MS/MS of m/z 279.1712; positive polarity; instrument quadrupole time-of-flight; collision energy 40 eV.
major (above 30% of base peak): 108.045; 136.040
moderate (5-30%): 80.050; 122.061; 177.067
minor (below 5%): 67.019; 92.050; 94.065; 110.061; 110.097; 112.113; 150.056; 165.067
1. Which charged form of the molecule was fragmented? [M+H]+
2. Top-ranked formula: C15H22N2O3
3. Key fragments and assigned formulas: 177.067 C9H9N2O2+; 136.040 C7H6NO2+; 122.061 C7H8NO+; 108.045 C6H6NO+; 80.050 C5H6N+
4. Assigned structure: COCC1CCCCN(C(=O)c2cc(C)nc(O)c2)C1
